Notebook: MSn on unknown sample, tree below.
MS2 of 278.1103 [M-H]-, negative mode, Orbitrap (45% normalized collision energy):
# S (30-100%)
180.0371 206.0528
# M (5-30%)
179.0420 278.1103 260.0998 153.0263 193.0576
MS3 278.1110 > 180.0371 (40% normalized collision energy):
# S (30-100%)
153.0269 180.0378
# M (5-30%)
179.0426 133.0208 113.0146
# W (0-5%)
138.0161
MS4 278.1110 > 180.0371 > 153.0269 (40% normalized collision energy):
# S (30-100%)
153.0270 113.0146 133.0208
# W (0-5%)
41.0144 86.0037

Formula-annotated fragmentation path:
C14H14F2N3O- -(C6H10O)-> C8H4F2N3- -(CHN)-> C7H3F2N2-
- Assigned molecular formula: C14H15F2N3O
- Translate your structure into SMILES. OC1CCC(Nc2cnc3cc(F)c(F)cc3n2)CC1
